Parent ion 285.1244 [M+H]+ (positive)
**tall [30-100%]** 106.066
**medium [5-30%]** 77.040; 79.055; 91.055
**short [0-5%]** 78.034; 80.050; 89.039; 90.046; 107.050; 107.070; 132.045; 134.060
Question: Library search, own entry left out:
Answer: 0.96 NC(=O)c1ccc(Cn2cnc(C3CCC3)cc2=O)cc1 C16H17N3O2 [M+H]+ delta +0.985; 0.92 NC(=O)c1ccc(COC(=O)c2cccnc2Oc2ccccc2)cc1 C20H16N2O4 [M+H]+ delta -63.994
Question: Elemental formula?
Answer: C16H16N2O3
Question: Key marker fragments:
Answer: 91.055 = benzyl/tropylium, 77.040 = phenyl
Question: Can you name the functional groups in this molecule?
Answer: amide, imide, benzene ring
Question: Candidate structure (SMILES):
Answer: NC(=O)c1ccc(CN2C(=O)C3CC=CCC3C2=O)cc1
Question: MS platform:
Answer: Bruker timsTOF Pro 2
Question: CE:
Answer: 60 eV
